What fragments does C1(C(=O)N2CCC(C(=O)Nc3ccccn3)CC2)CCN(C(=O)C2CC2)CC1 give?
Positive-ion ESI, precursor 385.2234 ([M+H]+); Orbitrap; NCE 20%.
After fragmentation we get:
low (≤ 5 %): 95.0604 [C5H7N2+], 152.1069 [C9H14NO+], 188.1184 [C11H14N3+]. mid (5–30 %): 112.0758 [C6H10NO+], 206.1290 [C11H16N3O+], 291.1707 [C16H23N2O3+], 299.1870 [C17H23N4O+], 317.1974 [C17H25N4O2+]. high (> 30 %): 180.1021 [C10H14NO2+], 385.2231 [C21H29N4O3+].
